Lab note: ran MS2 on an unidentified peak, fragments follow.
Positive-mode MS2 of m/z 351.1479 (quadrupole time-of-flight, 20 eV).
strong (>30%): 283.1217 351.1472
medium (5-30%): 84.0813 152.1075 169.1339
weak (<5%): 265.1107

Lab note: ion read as [M+H]+, so M = 351.1479 - 1.0073 = 350.1406 Da.
Accurate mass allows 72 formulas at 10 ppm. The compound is C18H23ClN2O3 (+2.6 ppm, 8 rings plus double bonds).
Candidate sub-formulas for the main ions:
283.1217 C14H20ClN2O2+, loss of C4H4O
169.1339 C9H17N2O+, loss of C9H7ClO2
152.1075 C9H14NO+, loss of C9H10ClNO2
84.0813 C5H10N+, loss of C13H14ClNO3; tetrahydropyridinium (piperidine type)
Bond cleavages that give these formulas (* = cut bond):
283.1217 *N1CCC(NC(=O)CCOc2ccc(Cl)cc2)CC1
169.1339 *NC1CCN(C(=O)C2CC2)CC1
152.1075 *C1CCN(C(=O)C2CC2)CC1
84.0813 *C1CCN(*)CC1
The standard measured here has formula C18H23ClN2O3 and structure O=C(CCOc1ccc(Cl)cc1)NC1CCN(C(=O)C2CC2)CC1.
